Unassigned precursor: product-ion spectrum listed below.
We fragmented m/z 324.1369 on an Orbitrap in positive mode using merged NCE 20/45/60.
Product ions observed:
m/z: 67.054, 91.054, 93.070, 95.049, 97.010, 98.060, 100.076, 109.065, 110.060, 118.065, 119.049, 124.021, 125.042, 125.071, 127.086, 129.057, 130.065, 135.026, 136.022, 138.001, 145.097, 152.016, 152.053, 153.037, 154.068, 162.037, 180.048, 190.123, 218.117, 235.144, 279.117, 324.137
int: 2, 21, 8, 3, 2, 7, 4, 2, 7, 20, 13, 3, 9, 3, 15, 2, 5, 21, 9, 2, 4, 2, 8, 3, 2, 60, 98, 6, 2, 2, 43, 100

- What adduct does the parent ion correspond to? [M+H]+
- Which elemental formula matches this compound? C15H21N3O3S
- Top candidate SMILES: NC(=O)C1(O)CCN(C(=O)c2scnc2C2CCCC2)CC1
